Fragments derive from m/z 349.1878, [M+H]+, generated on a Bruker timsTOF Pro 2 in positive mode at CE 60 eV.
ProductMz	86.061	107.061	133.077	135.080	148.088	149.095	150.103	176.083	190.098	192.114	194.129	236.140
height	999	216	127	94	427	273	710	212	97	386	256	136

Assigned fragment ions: 236.140 C12H18N3O2+; 194.129 C10H16N3O+; 192.114 C10H14N3O+; 176.083 C9H10N3O+; 150.103 C8H12N3+; 148.088 C8H10N3+; 107.061 C6H7N2+; 86.061 C4H8NO+
Label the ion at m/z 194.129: C10H16N3O+
What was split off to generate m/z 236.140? C5H7NO2
What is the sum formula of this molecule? C17H24N4O4
What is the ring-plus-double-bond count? 8
Which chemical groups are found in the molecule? amide, aniline nitrogen, pyridine, morpholine
Report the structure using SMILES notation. CC(=O)N1CCOCC1C(=O)Nc1ccc(N2CCOCC2)nc1C
Compound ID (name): 4-acetyl-N-[2-methyl-6-(morpholin-4-yl)pyridin-3-yl]morpholine-3-carboxamide
